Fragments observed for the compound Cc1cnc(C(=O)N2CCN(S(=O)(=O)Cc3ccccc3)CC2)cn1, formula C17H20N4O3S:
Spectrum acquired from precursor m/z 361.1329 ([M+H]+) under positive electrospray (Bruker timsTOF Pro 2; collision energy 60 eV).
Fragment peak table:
mass=65.0394;height=0.20 | mass=84.0680;height=0.19 C4H8N2+ | mass=84.0783;height=0.04 | mass=91.0549;height=1.00 C7H7+ | mass=93.0449;height=0.03 C5H5N2+ | mass=94.0472;height=0.02 | mass=154.0801;height=0.05
